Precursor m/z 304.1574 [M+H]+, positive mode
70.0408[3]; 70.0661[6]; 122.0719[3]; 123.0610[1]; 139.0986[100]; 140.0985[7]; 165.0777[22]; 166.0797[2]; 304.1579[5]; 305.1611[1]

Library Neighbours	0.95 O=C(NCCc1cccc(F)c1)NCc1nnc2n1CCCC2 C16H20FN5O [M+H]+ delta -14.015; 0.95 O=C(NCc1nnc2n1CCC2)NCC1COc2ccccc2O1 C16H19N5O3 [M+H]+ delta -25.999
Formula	C15H18FN5O
Fragments	165.0777 C7H9N4O+; 70.0661 C4H8N+
Groups	urea, benzene ring, pyrrolidine, aryl fluoride
Smiles	O=C(NCCc1ccc(F)cc1)N1CCCC1c1nc[nH]n1
Instrument	Bruker timsTOF Pro 2
Collision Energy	20 eV
Ccs	164.8
